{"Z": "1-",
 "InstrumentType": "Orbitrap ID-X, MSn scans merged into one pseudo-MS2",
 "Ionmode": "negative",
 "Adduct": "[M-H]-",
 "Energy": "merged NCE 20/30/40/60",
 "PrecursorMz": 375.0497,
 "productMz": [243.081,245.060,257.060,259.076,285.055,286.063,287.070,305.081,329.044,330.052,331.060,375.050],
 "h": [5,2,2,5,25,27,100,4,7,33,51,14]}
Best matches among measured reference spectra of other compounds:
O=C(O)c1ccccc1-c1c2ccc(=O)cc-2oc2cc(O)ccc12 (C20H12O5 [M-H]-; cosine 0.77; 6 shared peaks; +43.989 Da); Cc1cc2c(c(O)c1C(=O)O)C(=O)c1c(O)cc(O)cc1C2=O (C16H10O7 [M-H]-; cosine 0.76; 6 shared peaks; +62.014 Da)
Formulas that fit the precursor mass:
C13H15F2N4O3PS (-0.2 ppm), C10H14ClN8O4P (+1.5 ppm), C15H17ClO9 (+2.3 ppm), C21H12O7 (-3.5 ppm), C17H8F4N4O2 (-3.6 ppm); 89 CHNOPSFCl formulas within 5 ppm
Best-fit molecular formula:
C21H12O7
Exercise: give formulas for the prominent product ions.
331.060 C20H11O5-, 330.052 C20H10O5-, 287.070 C19H11O3-, 286.063 C19H10O3-, 285.055 C19H9O3-
What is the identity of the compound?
6-Carboxyfluorescein
Deduced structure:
O=C(O)c1ccc2c(c1)C1(OC2=O)c2ccc(O)cc2Oc2cc(O)ccc21
